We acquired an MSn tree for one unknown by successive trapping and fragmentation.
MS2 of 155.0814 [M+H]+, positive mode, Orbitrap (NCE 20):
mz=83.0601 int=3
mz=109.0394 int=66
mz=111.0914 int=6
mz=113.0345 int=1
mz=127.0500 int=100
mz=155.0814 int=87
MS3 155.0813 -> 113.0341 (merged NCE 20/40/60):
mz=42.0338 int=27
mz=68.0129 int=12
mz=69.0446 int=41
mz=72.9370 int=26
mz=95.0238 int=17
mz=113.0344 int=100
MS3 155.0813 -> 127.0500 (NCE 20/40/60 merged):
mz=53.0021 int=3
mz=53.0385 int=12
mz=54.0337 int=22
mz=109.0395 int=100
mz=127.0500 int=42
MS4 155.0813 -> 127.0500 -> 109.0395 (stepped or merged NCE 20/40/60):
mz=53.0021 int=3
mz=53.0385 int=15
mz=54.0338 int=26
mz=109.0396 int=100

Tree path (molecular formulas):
C7H11N2O2+ -(C3H6)-> C4H5N2O2+
C7H11N2O2+ -(C2H4)-> C5H7N2O2+ -(H2O)-> C5H5N2O+
1. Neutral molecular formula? C7H10N2O2
2. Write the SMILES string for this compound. CCn1nc(C)cc1C(=O)O
